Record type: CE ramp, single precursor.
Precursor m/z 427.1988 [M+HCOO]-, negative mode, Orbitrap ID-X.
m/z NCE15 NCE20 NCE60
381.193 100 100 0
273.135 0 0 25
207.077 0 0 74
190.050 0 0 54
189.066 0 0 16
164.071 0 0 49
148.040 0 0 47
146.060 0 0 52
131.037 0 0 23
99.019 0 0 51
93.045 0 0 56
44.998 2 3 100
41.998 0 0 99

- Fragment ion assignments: 381.193 C21H25N4O3-, 273.135 C14H17N4O2-, 207.077 C10H11N2O3-, 190.050 C10H8NO3-, 189.066 C10H9N2O2-, 164.071 C9H10NO2-, 148.040 C8H6NO2-, 146.060 C9H8NO-
- What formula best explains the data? C21H26N4O3
- SMILES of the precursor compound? COc1cccc(C(=O)NCC(=O)NCC2CCN(c3ccncc3)CC2)c1
